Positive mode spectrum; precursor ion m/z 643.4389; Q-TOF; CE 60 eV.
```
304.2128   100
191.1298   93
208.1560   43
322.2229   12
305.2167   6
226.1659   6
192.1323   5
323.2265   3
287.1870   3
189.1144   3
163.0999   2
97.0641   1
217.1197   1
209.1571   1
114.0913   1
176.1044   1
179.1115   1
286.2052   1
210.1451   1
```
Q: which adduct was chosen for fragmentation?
[2M+H]+
Formula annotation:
C16H27N5O2
Formula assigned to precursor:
C32H55N10O4+
Product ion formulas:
322.2229 C16H28N5O2+; 304.2128 C16H26N5O+; 226.1659 C10H20N5O+; 208.1560 C10H18N5+; 191.1298 C10H15N4+
Annotation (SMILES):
CC1CC(C(=O)NCC2CC(c3nnc(N(C)C)[nH]3)CC2O)C1
